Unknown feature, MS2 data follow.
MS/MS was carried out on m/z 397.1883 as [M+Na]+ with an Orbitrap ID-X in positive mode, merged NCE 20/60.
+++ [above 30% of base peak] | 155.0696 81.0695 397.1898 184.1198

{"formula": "C16H30N4O4S", "smiles": "C(CCCC(=O)NCCOCCOCCN)C1SCC2NC(=O)NC21"}
